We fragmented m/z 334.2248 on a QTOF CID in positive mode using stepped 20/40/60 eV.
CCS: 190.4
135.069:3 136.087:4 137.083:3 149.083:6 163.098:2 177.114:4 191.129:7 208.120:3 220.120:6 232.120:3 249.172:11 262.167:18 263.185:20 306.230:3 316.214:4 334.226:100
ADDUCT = [M+H]+
CANDIDATE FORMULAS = C17H27N5O2 (+3.1 ppm), C14H31N5O2S (-7.0 ppm), C16H31NO6 (+7.2 ppm), C14H28F5N3 (-8.4 ppm); 12 CHNOPSFCl formulas within 10 ppm
FORMULA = C17H27N5O2
GROUPS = lactam; piperazine; morpholine; pyrimidine
SMILES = CCC1CN(c2cc(N3CCN(C)C(=O)C3)ncn2)CC(CC)O1
